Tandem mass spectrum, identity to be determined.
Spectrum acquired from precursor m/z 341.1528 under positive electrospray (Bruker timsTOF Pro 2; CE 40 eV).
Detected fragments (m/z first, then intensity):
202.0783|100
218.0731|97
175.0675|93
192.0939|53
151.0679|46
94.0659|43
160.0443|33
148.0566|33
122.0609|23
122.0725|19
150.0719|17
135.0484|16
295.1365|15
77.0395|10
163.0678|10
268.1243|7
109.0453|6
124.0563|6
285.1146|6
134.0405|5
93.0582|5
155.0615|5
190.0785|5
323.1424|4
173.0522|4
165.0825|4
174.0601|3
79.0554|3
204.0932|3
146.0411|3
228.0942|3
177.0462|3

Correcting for [M+H]+, the parent compound comes out at 341.1528 - 1.0073 = 340.1455 Da.
Accurate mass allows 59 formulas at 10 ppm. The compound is C17H17FN6O (+2.2 ppm, 12 rings plus double bonds).
Key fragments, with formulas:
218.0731 C11H9FN3O+, loss of C6H9N3
202.0783 C11H9FN3+, loss of C6H9N3O
192.0939 C10H11FN3+, loss of C7H7N3O
175.0675 C10H8FN2+, loss of C7H10N4O
160.0443 C9H5FN2+, loss of C8H13N4O
Bond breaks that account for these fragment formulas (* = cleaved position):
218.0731 *C(=O)Nc1ccn(-c2ccc(F)cc2C)n1
192.0939 *Nc1ccn(-c2ccc(F)cc2C)n1
175.0675 *c1ccn(-c2ccc(F)cc2C)n1
160.0443 *c1ccn(-c2ccc(F)cc2*)n1
So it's Cc1cc(F)ccc1-n1ccc(NC(=O)C2CCc3[nH]nnc3C2)n1, which fits C17H17FN6O.
